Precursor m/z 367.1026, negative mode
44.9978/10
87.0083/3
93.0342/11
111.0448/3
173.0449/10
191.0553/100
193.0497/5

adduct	[M-H]-
candidate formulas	C12H21ClN4O7 (0.0 ppm), C12H14F2N10S (+1.9 ppm), C17H20O9 (-2.3 ppm), C14H20F3N2O4P (-3.8 ppm), C21H21ClN2S (-4.1 ppm); 65 CHNOPSFCl formulas within 5 ppm
formula	C17H20O9
neutral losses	C10H8O3 (a feruloyl unit) to 191.0553
diagnostic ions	191.0553 = quinate
class	Alcohols and polyols
np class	Shikimates and Phenylpropanoids > Phenylpropanoids (C6-C3) > Cinnamic acids and derivatives
smiles	COc1cc(C=CC(=O)OC2CC(O)(C(=O)O)CC(O)C2O)ccc1O
reported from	Coffea canephora, Artemisia annua and 20 more
instrument	Orbitrap ID-X
collision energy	30% (normalized)
